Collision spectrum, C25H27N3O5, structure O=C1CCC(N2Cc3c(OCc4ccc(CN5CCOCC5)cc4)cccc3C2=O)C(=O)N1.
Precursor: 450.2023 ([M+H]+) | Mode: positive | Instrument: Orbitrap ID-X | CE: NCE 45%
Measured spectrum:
- big peaks (above 30% of base peak): 104.062 [C8H8+],186.091 [C12H12NO+],209.096 [C15H13O+],235.076 [C16H11O2+],252.102 [C16H14NO2+]
- mid-size peaks (5-30%): 86.060 [C4H8NO+],105.070 [C8H9+],191.131 [C12H17NO+],224.107 [C15H14NO+],290.118 [C19H16NO2+],335.139 [C20H19N2O3+],363.134 [C21H19N2O4+]
